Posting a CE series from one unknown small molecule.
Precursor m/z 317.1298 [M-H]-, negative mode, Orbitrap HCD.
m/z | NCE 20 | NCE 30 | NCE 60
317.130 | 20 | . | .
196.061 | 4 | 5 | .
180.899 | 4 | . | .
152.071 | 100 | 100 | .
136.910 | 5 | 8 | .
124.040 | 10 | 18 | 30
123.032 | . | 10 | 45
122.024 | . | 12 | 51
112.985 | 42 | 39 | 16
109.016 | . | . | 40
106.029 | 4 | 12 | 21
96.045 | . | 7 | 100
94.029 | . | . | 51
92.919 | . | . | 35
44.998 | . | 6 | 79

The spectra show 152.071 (C8H10NO2-) as the strongest signal at low energy, with 96.045 (C5H6NO-) taking its place at high energy.
Assign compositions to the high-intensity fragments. 152.071 C8H10NO2-, 124.040 C6H6NO2-, 123.032 C6H5NO2-, 122.024 C6H4NO2-, 106.029 C6H4NO-, 96.045 C5H6NO-, 94.029 C5H4NO-
Q: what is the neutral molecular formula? C17H19FN2O3
Assigned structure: O=C(NCCc1ccc(F)cc1)c1cc(=O)c(OCC)cn1C
